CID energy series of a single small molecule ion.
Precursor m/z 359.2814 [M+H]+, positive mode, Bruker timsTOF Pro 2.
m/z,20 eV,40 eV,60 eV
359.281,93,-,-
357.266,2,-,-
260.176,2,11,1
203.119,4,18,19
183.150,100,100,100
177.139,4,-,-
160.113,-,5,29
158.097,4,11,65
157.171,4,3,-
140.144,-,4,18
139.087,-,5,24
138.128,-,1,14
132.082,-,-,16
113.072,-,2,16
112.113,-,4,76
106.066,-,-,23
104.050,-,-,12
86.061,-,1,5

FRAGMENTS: 260.176 C15H22N3O+, 203.119 C12H15N2O+, 183.150 C10H19N2O+, 160.113 C11H14N+, 158.097 C11H12N+, 140.144 C9H18N+, 139.087 C7H11N2O+, 138.128 C9H16N+
FORMULA: C21H34N4O
SMILES: CC1CCN(CCCNC(=O)NCC2CCN(c3ccccc3)C2)CC1
